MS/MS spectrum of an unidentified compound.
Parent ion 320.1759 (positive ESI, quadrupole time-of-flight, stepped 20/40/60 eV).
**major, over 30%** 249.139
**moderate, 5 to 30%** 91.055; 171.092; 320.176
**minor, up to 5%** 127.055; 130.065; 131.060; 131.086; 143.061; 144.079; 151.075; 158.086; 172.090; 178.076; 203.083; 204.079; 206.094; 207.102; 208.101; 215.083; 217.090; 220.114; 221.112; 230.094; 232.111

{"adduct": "[M+H]+", "formula": "C20H21N3O", "smiles": "CC(NC(c1ccccc1)C1CC1)C(=O)Nc1cccc(C#N)c1"}
